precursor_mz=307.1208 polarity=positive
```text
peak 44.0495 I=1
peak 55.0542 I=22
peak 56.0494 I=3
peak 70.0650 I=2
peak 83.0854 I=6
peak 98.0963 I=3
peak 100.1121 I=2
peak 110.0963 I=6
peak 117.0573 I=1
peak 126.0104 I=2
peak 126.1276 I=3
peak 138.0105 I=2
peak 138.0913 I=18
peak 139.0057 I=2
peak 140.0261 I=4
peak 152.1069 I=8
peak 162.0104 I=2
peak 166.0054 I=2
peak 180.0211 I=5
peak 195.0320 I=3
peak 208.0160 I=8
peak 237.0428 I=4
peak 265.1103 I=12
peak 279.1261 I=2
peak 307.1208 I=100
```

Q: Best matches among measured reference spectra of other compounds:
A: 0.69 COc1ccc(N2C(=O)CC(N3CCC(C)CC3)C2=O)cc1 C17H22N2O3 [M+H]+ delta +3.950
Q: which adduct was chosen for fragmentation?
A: [M+H]+
Q: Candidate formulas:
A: C16H19ClN2O2 (+0.1 ppm), C9H19ClN8S (-2.2 ppm), C14H15FN4O3 (+2.3 ppm), C12H17F3N4S (+3.0 ppm); 21 CHNOPSFCl formulas within 5 ppm
Q: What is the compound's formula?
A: C16H19ClN2O2
Q: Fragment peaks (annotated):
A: 265.1103 C14H18ClN2O+, 208.0160 C10H7ClNO2+, 180.0211 C9H7ClNO+, 152.1069 C9H14NO+, 138.0913 C8H12NO+, 110.0963 C7H12N+, 83.0854 C6H11+, 55.0542 C4H7+
Q: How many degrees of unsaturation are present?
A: 8
Q: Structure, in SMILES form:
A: O=C1CC(N2CCCCCC2)C(=O)N1c1ccc(Cl)cc1
Q: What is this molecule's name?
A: 3-azepan-1-yl-1-(4-chlorophenyl)pyrrolidine-2,5-dione
Q: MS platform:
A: Orbitrap ID-X, MSn scans merged into one pseudo-MS2
Q: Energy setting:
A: merged NCE 20/40/45/60
